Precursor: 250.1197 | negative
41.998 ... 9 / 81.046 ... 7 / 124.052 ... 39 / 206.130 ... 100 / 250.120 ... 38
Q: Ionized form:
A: [M-H]-
Q: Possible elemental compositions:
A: C12H17N3O3 (-0.1 ppm), C10H19F2N3S (+0.8 ppm), C7H18ClN7O (+3.3 ppm), C9H18FN3O4 (-4.6 ppm)
Q: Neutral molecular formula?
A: C12H17N3O3
Q: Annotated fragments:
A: 206.130 C11H16N3O-; 124.052 C5H6N3O-; 81.046 C4H5N2-; 41.998 CNO-
Q: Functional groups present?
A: carboxylic acid, amide, piperidine, imidazole
Q: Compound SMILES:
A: Cn1cnc(C(=O)N2CCCC(C)(C(=O)O)C2)c1
Q: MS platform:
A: Orbitrap ID-X
Q: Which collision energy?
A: NCE 30%
